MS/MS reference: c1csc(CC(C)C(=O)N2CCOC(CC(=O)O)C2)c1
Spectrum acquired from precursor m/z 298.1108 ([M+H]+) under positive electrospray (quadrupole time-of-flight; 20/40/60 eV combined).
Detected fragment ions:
97.0113 Th / 100 (C5H5S+)
125.0425 Th / 62 (C7H9S+)
146.0816 Th / 34 (C6H12NO3+)
128.0712 Th / 22 (C6H10NO2+)
298.1115 Th / 10 (C14H20NO4S+)
86.0608 Th / 9 (C4H8NO+)
153.0373 Th / 4 (C8H9OS+)
91.0549 Th / 3
85.0291 Th / 2 (C4H5O2+)
CCS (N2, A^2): 163.9
